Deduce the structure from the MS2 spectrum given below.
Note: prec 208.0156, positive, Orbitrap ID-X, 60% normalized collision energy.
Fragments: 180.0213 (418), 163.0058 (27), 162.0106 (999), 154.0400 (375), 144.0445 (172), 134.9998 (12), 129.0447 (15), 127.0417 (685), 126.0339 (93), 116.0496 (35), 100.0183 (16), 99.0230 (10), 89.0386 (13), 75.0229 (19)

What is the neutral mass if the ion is [M+H]+? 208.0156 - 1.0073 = 207.0083 Da.
Mass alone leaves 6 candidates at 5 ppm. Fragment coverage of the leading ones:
C9H6NO3P -1.0 ppm, 86%
C8H2FN3O3 +1.5 ppm, 2%
C10H6ClNO2 -1.8 ppm, 86%
C6H4F3N3S +2.5 ppm, 1%
C5H3F2N3O4 -4.1 ppm, 16%
NOTE: C10H6ClNO2 and C9H6NO3P tie on coverage -> reporting C10H6ClNO2 (-1.8 ppm, RDBE 8)
Interpreting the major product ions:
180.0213 C9H7ClNO+, loss of carbon monoxide (CO)
162.0106 C9H5ClN+, loss of formic acid (or H2O + CO) (CH2O2)
144.0445 C9H6NO+, loss of CHClO
127.0417 C9H5N+, loss of CH2ClO2
126.0339 C9H4N+, loss of CH3ClO2
Substructure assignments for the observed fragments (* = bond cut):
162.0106 *c1nc2ccccc2cc1Cl
127.0417 *c1cc2ccccc2nc1*
126.0339 *c1cc2ccccc2nc1*
With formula C10H6ClNO2, the structure that explains the spectrum is O=C(O)c1nc2ccccc2cc1Cl.
